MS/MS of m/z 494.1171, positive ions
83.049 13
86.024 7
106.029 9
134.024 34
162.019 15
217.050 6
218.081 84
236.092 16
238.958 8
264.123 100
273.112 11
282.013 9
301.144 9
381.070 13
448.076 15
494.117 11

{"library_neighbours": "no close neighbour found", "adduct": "[M+H]+", "neutral_mass": "493.1100", "formula": "C23H28BrNO6", "fragments": "264.123 C14H18NO4+; 218.081 C12H12NO3+; 134.024 C7H4NO2+", "smiles": "CCOC(=O)C1=C(N)OC2=C(C(=O)CC(C)(C)C2)C1c1cc(Br)c(OC)c(OCC)c1", "instrument": "Orbitrap ID-X, MSn scans merged into one pseudo-MS2", "collision_energy": "merged NCE 20/30/40/60"}
